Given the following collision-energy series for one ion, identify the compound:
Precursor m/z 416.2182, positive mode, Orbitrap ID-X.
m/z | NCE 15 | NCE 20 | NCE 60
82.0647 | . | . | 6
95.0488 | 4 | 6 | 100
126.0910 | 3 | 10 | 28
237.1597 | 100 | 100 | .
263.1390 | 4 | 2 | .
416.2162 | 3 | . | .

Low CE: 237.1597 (C13H21N2O2+) most intense. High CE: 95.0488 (C6H7O+) most intense.
{"adduct": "[M+H]+", "fragments": "237.1597 C13H21N2O2+, 126.0910 C7H12NO+, 95.0488 C6H7O+", "formula": "C22H29N3O5", "smiles": "COC(=O)c1c(C)[nH]c(C(=O)N2CCC(CC(=O)NCc3ccc(C)o3)CC2)c1C"}
